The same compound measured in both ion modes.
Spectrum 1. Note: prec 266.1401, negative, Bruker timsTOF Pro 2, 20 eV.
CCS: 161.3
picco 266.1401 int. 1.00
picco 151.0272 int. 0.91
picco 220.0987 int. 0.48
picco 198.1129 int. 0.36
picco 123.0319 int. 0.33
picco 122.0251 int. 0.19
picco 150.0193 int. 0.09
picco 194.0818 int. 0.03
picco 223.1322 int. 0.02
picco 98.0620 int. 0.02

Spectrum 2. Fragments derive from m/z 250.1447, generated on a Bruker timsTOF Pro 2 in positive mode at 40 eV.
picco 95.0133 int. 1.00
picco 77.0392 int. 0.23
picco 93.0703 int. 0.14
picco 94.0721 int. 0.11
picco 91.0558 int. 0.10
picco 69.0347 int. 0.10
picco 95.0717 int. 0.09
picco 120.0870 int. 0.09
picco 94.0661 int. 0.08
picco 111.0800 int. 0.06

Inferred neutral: 267.1474 from 266.1401 as [M-H]-; 267.1480 from 250.1447 as [M+H-H2O]+
- Top-ranked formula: C14H21NO4
- Top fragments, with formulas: from the [M-H]- precursor, 220.0987 C12H14NO3-, 198.1129 C10H16NO3-, 151.0272 C7H5NO3-, 123.0319 C6H5NO2-, 122.0251 C6H4NO2-
- Identity: N-[(3-ethoxy-1-hydroxy-2,2-dimethylcyclobutyl)methyl]furan-3-carboxamide
- Tentative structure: CCOC1CC(O)(CNC(=O)c2ccoc2)C1(C)C
